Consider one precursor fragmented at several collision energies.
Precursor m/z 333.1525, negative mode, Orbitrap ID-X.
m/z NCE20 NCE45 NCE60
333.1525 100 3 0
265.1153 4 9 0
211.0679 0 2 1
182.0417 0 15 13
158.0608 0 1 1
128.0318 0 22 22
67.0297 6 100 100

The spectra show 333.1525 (C17H19F2N4O-) as the strongest signal at low energy, with 67.0297 (C3H3N2-) taking its place at high energy.
1. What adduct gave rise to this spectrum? [M-H]-
2. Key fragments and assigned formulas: 128.0318 C6H4F2N-; 67.0297 C3H3N2-
3. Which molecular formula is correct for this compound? C17H20F2N4O
4. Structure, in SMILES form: CC(C(=O)Nc1ccc(F)c(F)c1)N1CCCC(n2cccn2)C1
